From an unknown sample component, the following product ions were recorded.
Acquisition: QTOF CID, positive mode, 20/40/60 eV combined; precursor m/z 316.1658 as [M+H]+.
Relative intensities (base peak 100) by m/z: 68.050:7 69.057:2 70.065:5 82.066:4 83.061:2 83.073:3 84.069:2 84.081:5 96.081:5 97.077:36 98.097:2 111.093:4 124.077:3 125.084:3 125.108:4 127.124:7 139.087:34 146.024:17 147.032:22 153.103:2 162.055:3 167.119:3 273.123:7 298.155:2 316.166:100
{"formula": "C17H21N3O3", "smiles": "C1CN(C2CC2)CCN1C(=O)COc1ccc(C#N)cc1OC"}
